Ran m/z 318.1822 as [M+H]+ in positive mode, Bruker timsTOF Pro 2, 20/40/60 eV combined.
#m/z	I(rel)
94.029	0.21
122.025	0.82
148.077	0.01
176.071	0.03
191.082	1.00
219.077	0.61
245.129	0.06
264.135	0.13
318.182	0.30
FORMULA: C17H23N3O3
SMILES: CN(C)C(=O)C1CCCN1C(=O)c1ccnc(OC2CCC2)c1
